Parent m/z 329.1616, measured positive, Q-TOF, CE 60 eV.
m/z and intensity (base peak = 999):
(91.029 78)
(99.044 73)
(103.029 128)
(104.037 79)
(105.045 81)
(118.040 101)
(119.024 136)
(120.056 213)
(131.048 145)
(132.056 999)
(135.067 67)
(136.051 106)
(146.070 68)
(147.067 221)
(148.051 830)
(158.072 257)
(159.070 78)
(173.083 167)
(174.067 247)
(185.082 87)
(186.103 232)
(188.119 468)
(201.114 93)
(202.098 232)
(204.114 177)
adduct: [M+H]+
neutral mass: 328.1535
precursor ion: C17H21N4O3+
fragments: 202.098 C11H12N3O+, 174.067 C9H8N3O+, 158.072 C9H8N3+, 148.051 C7H6N3O+, 132.056 C7H6N3+
formula: C17H20N4O3
rdbe: 10
groups: ester, methoxy, aniline nitrogen, pyridine, piperidine
smiles: COC(=O)C1CC1c1nc(-c2ccc(N3CCCCC3)nc2)no1
